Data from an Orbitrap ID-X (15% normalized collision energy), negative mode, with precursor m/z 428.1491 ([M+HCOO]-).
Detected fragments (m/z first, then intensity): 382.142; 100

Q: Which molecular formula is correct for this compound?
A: C17H25N3O5S
Q: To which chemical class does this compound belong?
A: Benzene and substituted derivatives / Benzenesulfonamides
Q: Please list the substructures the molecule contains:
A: amide; methoxy; tertiary amine; sulfonamide; benzene ring; pyrrolidine
Q: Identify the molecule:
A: Veralipride
Q: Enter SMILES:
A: C=CCN1CCCC1CNC(=O)c1cc(S(N)(=O)=O)cc(OC)c1OC
